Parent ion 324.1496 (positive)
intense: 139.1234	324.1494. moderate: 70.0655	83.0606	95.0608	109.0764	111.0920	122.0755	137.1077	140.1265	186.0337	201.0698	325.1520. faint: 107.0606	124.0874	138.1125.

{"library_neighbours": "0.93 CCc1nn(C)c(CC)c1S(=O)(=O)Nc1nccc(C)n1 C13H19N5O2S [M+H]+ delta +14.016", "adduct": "[M+H]+", "neutral_mass": "323.1416", "formula": "C14H21N5O2S", "fragments": "201.0698 C8H13N2O2S+; 139.1234 C8H15N2+; 137.1077 C8H13N2+; 111.0920 C6H11N2+; 109.0764 C6H9N2+", "groups": "sulfonamide; pyrazole; pyrimidine", "smiles": "CCc1nn(C)c(CC)c1S(=O)(=O)Nc1nc(C)cc(C)n1", "instrument": "Bruker timsTOF Pro 2", "collision_energy": "20/40/60 eV combined", "ccs": "175.9"}
